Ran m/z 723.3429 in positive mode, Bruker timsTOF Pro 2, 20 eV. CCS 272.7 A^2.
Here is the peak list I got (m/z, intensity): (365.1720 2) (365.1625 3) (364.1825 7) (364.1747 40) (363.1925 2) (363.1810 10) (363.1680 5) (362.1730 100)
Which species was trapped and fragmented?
[2M+H]+
Deduce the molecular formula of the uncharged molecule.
C18H24ClN5O
